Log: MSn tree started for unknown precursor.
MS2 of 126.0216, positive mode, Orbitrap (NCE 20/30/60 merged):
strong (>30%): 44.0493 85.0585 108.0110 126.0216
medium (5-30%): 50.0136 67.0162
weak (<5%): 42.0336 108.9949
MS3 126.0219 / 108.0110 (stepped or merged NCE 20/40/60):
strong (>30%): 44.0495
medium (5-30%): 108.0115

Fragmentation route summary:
C2H8NO3S+, minus H2O gives C2H6NO2S+
1. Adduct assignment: [M+H]+
2. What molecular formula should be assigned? C2H7NO3S
3. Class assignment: Organosulfonic acids and derivatives
4. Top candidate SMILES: NCCS(=O)(=O)O
5. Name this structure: taurine
